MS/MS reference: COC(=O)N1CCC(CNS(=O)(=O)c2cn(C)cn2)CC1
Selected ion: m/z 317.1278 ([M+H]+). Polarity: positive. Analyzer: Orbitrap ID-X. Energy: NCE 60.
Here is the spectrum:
++ (5-30%): 42.0340 [C2H4N+],58.0653 [C3H8N+],81.0701 [C6H9+],82.0653 [C5H8N+],98.0967 [C6H12N+],102.0553 [C4H8NO2+],174.0343 [C5H8N3O2S+]
+++ (30-100%): 163.0180
